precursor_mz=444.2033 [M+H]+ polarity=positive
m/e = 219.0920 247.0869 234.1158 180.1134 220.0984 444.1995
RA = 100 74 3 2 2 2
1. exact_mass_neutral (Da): 443.1957
2. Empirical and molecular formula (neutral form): C25H25N5O3
3. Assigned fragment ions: 247.0869 C16H11N2O+; 234.1158 C16H14N2+; 219.0920 C15H11N2+
4. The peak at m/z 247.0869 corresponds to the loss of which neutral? C9H15N3O2
5. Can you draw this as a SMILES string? c1(C(=O)N2CCCC2CC2(C)NC(=O)NC2=O)cc(-c2cccnc2)nc2ccc(C)cc12
6. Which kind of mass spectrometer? Orbitrap ID-X
7. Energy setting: NCE 45
